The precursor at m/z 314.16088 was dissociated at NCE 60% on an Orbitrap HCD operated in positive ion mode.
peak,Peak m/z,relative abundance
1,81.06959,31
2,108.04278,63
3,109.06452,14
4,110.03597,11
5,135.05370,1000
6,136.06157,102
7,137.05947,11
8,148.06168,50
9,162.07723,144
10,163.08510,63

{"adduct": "[M+H]+", "formula": "C16H19N5O2", "rdbe": "10", "groups": "aniline nitrogen; benzene ring; imidazole; pyrimidine", "smiles": "CC(C)Oc1ccc(OCCn2cnc3c(N)ncnc32)cc1"}
